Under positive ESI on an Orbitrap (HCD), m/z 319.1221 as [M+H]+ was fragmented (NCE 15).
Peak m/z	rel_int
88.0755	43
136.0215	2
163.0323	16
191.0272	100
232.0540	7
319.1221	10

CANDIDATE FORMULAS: C15H18N4O2S (-0.7 ppm), C7H20ClFN8OS (-1.6 ppm), C16H19N2O3P (+4.7 ppm); 28 CHNOPSFCl formulas within 5 ppm
FORMULA: C15H18N4O2S
FRAGMENTS: 232.0540 C11H10N3OS+; 163.0323 C8H7N2S+; 88.0755 C4H10NO+
GROUPS: tertiary amine; nitrile; morpholine; thiophene
SMILES: c1(C#N)nc(C)oc1NCC(c1cccs1)N1CCOCC1
